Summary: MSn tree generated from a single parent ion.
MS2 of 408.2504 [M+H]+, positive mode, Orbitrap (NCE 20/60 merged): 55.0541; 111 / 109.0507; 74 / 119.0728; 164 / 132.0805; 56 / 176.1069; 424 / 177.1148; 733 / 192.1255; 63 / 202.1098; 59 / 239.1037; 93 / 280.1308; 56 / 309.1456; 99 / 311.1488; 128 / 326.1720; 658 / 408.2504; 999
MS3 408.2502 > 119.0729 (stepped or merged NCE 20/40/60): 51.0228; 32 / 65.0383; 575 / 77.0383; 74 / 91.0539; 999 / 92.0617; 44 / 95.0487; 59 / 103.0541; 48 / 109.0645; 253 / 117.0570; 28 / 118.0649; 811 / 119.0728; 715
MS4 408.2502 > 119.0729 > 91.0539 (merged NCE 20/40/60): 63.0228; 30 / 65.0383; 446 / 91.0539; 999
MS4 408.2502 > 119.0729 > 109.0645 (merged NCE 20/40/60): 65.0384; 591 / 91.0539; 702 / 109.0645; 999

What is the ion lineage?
C22H30N7O+ -(C14H21N6O)-> C8H9N+ -(CH2N)-> C7H7+
State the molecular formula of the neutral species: C22H29N7O. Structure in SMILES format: Cc1cc(N2CCOCC2)ccc1Nc1nc(NC2CCCCC2)c2[nH]cnc2n1.
